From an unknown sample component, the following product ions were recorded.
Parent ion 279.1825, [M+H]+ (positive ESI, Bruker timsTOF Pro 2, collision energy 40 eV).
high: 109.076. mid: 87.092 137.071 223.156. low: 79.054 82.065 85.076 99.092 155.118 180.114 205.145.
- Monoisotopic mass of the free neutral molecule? 278.1743
- Give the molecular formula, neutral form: C14H22N4O2
- Degrees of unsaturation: 6
- Putative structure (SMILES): CCC(=O)N1CCN(C(=O)Cn2nc(C)cc2C)CC1
- What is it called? 1-{4-[2-(3,5-dimethyl-1H-pyrazol-1-yl)acetyl]piperazin-1-yl}propan-1-one
